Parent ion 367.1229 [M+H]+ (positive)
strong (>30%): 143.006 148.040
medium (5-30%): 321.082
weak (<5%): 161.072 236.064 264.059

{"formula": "C18H20ClFN2O3", "smiles": "CCOC(=O)c1[nH]c(C)c(C(=O)N(C)Cc2c(F)cccc2Cl)c1C", "instrument": "Bruker timsTOF Pro 2", "collision_energy": "40 eV", "ccs": "184.4"}
